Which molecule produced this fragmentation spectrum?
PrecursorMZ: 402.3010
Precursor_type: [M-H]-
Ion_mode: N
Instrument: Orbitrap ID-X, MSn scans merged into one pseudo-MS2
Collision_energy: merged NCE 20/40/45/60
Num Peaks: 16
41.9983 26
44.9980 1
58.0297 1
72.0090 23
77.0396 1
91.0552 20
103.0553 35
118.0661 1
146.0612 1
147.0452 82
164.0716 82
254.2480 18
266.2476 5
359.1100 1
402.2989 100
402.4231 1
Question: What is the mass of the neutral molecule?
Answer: 403.3086
Question: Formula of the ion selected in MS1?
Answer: C25H40NO3-
Question: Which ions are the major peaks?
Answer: 164.0716 C9H10NO2-; 147.0452 C9H7O2-; 103.0553 C8H7-
Question: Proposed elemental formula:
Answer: C25H41NO3
Question: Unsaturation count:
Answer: 6
Question: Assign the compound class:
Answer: Carboxylic acids and derivatives / Amino acids, peptides, and analogues
Question: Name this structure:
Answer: 2-(14-methylpentadecanoylamino)-3-phenylpropanoic acid
Question: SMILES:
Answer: CC(C)CCCCCCCCCCCCC(=O)NC(Cc1ccccc1)C(=O)O
